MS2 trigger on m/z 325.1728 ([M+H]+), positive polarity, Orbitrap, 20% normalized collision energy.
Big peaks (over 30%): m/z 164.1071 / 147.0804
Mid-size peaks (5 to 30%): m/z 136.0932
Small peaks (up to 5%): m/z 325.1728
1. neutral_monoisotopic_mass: 324.1649
2. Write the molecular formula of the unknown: C17H22F2N2O2
3. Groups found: urea; benzene ring
4. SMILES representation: O=C(NCC1CCOc2ccccc21)NC1CCC(F)(F)CC1
